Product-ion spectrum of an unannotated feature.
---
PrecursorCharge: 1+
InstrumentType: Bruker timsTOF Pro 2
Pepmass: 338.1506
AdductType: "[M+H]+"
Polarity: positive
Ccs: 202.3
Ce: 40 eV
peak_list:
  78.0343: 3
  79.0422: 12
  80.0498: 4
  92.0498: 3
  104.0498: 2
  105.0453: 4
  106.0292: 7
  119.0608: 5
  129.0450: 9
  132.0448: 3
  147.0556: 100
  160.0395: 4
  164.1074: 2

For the [M+H]+ case the neutral comes to 338.1506 - 1.0073 = 337.1433 Da.
Tolerance 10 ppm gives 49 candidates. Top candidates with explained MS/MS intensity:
C16H20FN3O4 -1.4 ppm, 100%
C19H19N3O3 +2.0 ppm, 100%
C14H20ClN7O +4.6 ppm, 100%
C13H20N7O2P +5.1 ppm, 100%
Parsimony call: C19H19N3O3 (+2.0 ppm, RDBE 12) beats C16H20FN3O4, which covers the fragments equally but needs more heteroatom kinds.
Here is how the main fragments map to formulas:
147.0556 C8H7N2O+, loss of C11H13NO2
129.0450 C8H5N2+, loss of C11H15NO3
119.0608 C7H7N2+, loss of C12H13NO3
106.0292 C6H4NO+, loss of C13H16N2O2
92.0498 C6H6N+, loss of C13H14N2O3
80.0498 C5H6N+, loss of C14H14N2O3
79.0422 C5H5N+, loss of C14H15N2O3
78.0343 C5H4N+, loss of C14H16N2O3
Possible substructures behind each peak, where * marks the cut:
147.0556 *c1cc(-c2cccnc2)on1
106.0292 *Nc1cc(*)ccc1O
80.0498 *c1cccnc1
79.0422 *c1cccnc1
The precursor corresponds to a C19H19N3O3 species with structure CC(C)(C)c1ccc(O)c(NC(=O)c2cc(-c3cccnc3)on2)c1.
